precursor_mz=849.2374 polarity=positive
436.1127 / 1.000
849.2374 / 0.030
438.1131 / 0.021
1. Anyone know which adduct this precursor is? [2M+Na]+
2. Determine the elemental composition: C21H23N3O2S2
3. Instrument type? Bruker timsTOF Pro 2
4. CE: 20/40/60 eV combined
5. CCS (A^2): 267.7
